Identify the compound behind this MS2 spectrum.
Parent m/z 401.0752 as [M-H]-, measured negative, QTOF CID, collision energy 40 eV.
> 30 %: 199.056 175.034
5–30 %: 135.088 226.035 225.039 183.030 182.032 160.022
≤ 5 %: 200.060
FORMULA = C18H18N4O3S2
SMILES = Cc1cc(S(N)(=O)=O)ccc1CNC(=O)Nc1ncc(-c2ccccc2)s1
